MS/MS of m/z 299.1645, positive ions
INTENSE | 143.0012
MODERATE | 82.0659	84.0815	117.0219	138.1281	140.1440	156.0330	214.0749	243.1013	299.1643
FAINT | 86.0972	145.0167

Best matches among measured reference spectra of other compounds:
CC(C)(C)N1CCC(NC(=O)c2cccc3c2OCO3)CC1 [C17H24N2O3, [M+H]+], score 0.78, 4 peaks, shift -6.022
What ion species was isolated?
[M+H]+
Formula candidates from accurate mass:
C9H20F2N6O3 (+2.4 ppm), C16H23FO4 (-2.7 ppm), C14H23ClN4O (+4.0 ppm), C13H23N4O2P (+4.6 ppm), C11H27ClN4OS (-7.3 ppm); 27 CHNOPSFCl formulas within 10 ppm
Determine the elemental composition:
C14H23ClN4O
Unsaturation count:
5
Which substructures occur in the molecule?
amide, tertiary amine, pyrrolidine, pyrazole, aryl chloride
Connectivity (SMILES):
CC(C)CN1CCC(CNC(=O)c2c(Cl)cnn2C)C1
Instrument:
Bruker timsTOF Pro 2
Which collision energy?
40 eV
